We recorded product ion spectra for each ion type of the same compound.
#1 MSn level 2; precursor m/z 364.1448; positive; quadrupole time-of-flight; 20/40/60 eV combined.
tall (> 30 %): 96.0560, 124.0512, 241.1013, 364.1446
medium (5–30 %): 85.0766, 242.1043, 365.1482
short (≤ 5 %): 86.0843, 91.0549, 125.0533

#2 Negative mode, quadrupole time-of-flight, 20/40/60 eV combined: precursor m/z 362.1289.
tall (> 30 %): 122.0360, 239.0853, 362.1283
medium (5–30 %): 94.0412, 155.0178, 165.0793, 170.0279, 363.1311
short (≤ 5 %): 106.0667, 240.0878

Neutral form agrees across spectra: 363.1375 from 364.1448 as [M+H]+, 363.1362 from 362.1289 as [M-H]-.
formula	C16H21N5O3S
fragments	from the [M+H]+ precursor, 241.1013 C11H17N2O2S+; 124.0512 C5H6N3O+; 96.0560 C4H6N3+; 86.0843 C4H10N2+; 85.0766 C4H9N2+
smiles	Cc1ccc(S(=O)(=O)N2CCN(C(=O)CCc3nnc[nH]3)CC2)cc1
